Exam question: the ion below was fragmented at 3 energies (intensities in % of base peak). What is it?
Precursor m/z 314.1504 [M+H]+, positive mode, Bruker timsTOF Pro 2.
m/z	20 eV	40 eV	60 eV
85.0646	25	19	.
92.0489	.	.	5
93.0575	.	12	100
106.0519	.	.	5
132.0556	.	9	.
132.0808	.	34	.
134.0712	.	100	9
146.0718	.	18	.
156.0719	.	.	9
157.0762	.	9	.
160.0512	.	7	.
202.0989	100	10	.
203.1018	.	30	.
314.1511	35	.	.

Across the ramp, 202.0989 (C11H12N3O+) is the base peak at the low end and 93.0575 (C6H7N+) at the high end.
1. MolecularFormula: C17H19N3O3
2. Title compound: N-{3-[5-(oxan-4-yl)-1,2,4-oxadiazol-3-yl]phenyl}cyclopropanecarboxamide
3. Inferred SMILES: O=C(Nc1cccc(-c2noc(C3CCOCC3)n2)c1)C1CC1
